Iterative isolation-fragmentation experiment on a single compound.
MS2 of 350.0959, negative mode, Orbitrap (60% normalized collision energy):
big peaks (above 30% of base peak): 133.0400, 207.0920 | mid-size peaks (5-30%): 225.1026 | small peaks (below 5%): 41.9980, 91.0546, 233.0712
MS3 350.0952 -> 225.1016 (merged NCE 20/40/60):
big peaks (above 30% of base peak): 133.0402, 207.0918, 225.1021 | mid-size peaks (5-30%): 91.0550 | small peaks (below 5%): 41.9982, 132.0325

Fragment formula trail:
C19H16N3O2S- -(C5H3NOS)-> C14H13N2O-
Which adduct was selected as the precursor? [M-H]-
What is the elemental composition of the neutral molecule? C19H17N3O2S
Structure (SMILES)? Cc1ccccc1C(=O)Nc1ccccc1NC(=O)Nc1cccs1
